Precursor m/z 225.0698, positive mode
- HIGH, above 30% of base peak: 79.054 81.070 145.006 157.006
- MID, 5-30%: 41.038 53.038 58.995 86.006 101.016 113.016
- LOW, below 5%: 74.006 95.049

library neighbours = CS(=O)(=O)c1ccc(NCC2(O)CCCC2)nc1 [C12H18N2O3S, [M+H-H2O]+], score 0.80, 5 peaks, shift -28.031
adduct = [M+H]+
candidate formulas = C10H9F5 (+0.4 ppm), C8H6F2N6 (+1.4 ppm), C7H13FN2O3S (-2.5 ppm), C10H12N2O2S (+2.6 ppm), C8H17O3PS (-4.8 ppm); 8 CHNOPSFCl formulas within 5 ppm
formula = C10H12N2O2S
fragments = 157.006 C5H5N2O2S+, 145.006 C4H5N2O2S+, 113.016 C4H5N2S+, 101.016 C3H5N2S+, 86.006 C3H4NS+, 81.070 C6H9+, 79.054 C6H7+, 53.038 C4H5+
smiles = c1(N2CC3CCC2C3)ncc(C(=O)O)s1
instrument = Orbitrap ID-X
collision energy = 60% (normalized)
